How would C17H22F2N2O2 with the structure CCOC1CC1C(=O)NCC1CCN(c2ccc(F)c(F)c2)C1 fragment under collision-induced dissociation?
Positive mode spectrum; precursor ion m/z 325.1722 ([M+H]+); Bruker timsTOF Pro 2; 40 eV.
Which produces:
Mass INTENSITY annotation
85.0293 882 C4H5O2+
96.0449 27 C5H6NO+
98.0608 53 C5H8NO+
122.0972 42
140.0313 116 C7H4F2N+
142.0473 131 C7H6F2N+
153.0391 47 C8H5F2N+
154.0464 25 C8H6F2N+
166.0469 38 C9H6F2N+
168.0627 52 C9H8F2N+
179.0549 85 C10H7F2N+
181.0700 23 C10H9F2N+
182.0782 39 C10H10F2N+
192.0627 24 C11H8F2N+
194.0783 1000 C11H10F2N+
196.0939 221 C11H12F2N+
213.1213 26 C11H15F2N2+
